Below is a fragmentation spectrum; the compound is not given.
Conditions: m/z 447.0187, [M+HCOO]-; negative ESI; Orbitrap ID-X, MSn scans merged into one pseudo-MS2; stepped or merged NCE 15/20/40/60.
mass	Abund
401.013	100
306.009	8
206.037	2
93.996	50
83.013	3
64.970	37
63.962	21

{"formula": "C16H16Cl2N2O4S", "smiles": "CNS(=O)(=O)c1cc(C(=O)N2CCc3c(Cl)cc(Cl)cc3C2)c(C)o1"}
